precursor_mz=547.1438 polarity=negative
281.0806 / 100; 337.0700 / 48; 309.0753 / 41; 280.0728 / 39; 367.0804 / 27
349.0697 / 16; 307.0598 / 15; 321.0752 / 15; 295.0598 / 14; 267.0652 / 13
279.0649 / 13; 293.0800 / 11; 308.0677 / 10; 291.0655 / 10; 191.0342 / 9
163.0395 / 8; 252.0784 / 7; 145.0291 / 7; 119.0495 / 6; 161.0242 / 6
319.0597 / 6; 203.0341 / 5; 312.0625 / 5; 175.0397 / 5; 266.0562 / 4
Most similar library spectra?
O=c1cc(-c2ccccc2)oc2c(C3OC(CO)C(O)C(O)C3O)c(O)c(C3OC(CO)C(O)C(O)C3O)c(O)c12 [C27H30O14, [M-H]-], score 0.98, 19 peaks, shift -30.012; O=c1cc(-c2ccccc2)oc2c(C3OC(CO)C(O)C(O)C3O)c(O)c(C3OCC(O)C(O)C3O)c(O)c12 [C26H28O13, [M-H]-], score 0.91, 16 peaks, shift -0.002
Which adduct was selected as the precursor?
[M-H]-
Which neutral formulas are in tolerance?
C13H30Cl2F3N10O4P (-1.4 ppm), C21H25ClF4N8OS (+2.6 ppm), C26H28O13 (-3.5 ppm), C17H32F4N2O9S2 (+4.6 ppm), C34H20N4O4 (+4.8 ppm); 332 CHNOPSFCl formulas within 5 ppm
Formula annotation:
C26H28O13
What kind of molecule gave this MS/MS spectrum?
Flavonoid glycosides
Structure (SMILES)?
c1(O)c(C2OC(CO)C(O)C(O)C2O)c(O)c2c(=O)cc(-c3ccccc3)oc2c1C1OCC(O)C(O)C1O
Compound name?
Chrysin 6-C-glucoside 8-C-arabinoside
Which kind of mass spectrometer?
Orbitrap ID-X
CE:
60% (normalized)
